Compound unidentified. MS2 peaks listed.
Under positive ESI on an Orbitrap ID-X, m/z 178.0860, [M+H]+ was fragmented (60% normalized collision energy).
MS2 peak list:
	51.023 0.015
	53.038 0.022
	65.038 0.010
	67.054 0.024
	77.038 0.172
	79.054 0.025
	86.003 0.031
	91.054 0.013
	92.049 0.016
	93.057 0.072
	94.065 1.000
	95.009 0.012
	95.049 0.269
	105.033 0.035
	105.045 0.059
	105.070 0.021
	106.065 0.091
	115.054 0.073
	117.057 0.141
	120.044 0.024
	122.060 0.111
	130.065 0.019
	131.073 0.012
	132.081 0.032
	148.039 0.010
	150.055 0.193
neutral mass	177.0790
precursor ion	C10H12NO2+
fragments	150.055 C8H8NO2+, 95.049 C6H7O+, 94.065 C6H8N+
neutral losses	C2H4 (ethylene) to 150.055
diagnostic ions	105.033 = benzoyl, 77.038 = phenyl
formula	C10H11NO2
rdbe	6
groups	carboxylic acid; aniline nitrogen; benzene ring
name	1,2,3,4-tetrahydroquinoline-5-carboxylic acid
smiles	O=C(O)c1cccc2c1CCCN2
